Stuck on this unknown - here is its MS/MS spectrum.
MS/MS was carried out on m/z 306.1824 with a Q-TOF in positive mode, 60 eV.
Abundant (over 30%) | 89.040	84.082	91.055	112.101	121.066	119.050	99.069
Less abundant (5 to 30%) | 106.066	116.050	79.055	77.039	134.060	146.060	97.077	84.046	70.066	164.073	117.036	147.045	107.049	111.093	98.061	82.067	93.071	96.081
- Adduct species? [M+H]+
- Elemental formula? C16H23N3O3
- Proposed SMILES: CC1CN(C(=O)COc2ccc(CC(N)=O)cc2)CC(C)N1
- Structure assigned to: 2-{4-[2-(3,5-dimethylpiperazin-1-yl)-2-oxoethoxy]phenyl}acetamide
